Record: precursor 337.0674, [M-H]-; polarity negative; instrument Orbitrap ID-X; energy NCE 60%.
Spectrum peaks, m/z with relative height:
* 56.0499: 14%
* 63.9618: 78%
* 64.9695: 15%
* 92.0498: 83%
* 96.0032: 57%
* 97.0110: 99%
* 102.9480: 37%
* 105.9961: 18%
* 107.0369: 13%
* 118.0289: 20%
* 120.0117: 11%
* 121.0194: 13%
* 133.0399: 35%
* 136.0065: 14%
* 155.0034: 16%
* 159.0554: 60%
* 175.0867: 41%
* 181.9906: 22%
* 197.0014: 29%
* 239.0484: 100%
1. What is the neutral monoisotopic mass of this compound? 338.0759
2. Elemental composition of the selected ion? C15H17N2O3S2-
3. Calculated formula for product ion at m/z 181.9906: C7H4NO3S-
4. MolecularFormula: C15H18N2O3S2
5. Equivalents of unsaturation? 8
6. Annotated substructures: amide; sulfonamide; benzene ring; thiophene
7. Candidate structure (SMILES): CC(C)NS(=O)(=O)c1ccc(NC(=O)Cc2cccs2)cc1
